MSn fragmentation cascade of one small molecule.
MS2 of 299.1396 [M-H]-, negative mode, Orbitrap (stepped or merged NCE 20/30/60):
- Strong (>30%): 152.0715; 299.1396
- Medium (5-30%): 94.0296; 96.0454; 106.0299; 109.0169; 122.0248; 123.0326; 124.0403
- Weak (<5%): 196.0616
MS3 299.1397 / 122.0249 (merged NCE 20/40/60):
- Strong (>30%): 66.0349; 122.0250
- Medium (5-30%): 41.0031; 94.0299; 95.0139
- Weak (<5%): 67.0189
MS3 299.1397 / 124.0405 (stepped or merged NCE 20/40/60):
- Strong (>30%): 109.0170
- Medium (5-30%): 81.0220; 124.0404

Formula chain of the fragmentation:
C17H19N2O3-, minus C11H15NO gives C6H4NO2-
C17H19N2O3-, minus C11H13NO gives C6H6NO2-
1. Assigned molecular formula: C17H20N2O3
2. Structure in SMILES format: CCOc1cn(C)c(C(=O)Nc2ccccc2CC)cc1=O
